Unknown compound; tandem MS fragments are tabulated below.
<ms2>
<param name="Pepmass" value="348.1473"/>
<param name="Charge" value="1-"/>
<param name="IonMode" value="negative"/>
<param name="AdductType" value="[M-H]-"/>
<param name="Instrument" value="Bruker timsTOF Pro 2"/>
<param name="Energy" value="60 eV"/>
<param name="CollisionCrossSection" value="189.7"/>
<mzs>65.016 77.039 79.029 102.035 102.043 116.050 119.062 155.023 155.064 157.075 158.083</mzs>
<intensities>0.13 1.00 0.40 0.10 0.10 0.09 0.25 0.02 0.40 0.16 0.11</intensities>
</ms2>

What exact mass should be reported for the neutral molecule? 349.1539. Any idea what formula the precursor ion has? C19H18N5O2-. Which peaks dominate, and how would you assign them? 119.062 C7H7N2-, 79.029 C4H3N2-, 77.039 C6H5-. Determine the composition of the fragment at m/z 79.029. C4H3N2-. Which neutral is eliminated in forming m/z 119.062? C12H11N3O2. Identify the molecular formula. C19H19N5O2. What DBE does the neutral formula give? 13. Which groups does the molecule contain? amide, urea, benzene ring, pyrazole. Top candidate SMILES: NC(=O)Nc1ccc(CNC(=O)C(c2ccccc2)n2cccn2)cc1.
